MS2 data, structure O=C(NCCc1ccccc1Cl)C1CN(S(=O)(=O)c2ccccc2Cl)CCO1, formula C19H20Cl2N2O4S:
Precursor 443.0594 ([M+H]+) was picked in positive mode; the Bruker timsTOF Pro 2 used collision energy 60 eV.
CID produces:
Intense: 84.0454, 103.0553, 111.0004, 139.0321
Moderate: 77.0397, 96.0456, 114.0558, 130.9723, 158.9673, 174.9623
Faint: 75.0240, 86.0610, 104.0637, 132.0818, 138.0232
Collision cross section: 192.8
